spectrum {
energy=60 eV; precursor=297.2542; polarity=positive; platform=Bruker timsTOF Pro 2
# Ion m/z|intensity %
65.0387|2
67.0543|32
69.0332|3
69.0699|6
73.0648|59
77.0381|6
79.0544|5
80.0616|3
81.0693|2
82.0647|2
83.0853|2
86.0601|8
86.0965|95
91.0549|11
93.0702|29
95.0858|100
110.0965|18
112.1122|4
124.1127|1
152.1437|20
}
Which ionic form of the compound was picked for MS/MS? [M+H]+. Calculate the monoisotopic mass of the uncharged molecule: 296.2464. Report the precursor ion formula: C17H33N2O2+. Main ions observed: 95.0858 C7H11+, 93.0702 C7H9+, 86.0965 C5H12N+, 73.0648 C4H9O+, 67.0543 C5H7+. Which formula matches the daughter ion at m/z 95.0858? C7H11+. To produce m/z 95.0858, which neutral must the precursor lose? C10H22N2O2. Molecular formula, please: C17H32N2O2. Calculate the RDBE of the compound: 3. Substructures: amide; methoxy; tertiary amine; piperidine. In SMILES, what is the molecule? COC(C)(C)C(=O)NCC1(N2CCCCC2)CCCCC1.
